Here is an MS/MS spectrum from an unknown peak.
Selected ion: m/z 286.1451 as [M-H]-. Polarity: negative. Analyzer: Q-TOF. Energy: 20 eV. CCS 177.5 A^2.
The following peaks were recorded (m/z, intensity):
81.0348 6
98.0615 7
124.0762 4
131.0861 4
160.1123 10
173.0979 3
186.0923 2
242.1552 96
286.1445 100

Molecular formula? C17H21NO3. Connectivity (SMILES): O=C(O)c1ccccc1C1CCN(C(=O)CC2CC2)CC1.
